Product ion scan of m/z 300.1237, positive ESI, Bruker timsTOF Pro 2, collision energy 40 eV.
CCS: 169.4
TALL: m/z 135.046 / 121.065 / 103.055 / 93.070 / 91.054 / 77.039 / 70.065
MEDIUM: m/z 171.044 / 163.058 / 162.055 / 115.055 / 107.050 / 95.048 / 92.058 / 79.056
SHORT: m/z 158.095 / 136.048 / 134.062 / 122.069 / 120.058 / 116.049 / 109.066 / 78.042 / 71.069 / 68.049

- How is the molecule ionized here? [M+H]+
- Predicted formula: C17H17NO4
- What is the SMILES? O=C(O)c1cccc(CC(=O)N2CCCC2c2ccco2)c1
